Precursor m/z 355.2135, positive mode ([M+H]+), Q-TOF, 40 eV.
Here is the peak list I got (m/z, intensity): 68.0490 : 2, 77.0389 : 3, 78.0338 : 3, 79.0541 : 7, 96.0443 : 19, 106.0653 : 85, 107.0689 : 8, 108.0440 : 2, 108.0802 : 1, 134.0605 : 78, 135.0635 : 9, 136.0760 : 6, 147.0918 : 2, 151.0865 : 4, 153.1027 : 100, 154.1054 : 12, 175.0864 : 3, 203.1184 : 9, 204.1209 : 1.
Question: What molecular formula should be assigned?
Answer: C20H26N4O2
Question: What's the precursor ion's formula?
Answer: C20H27N4O2+
Question: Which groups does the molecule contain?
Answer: amide, tertiary amine, pyridine, pyrrolidine
Question: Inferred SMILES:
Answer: CN(C)Cc1cc(OC2CCN(C(=O)c3cc[nH]c3C3CC3)C2)ccn1
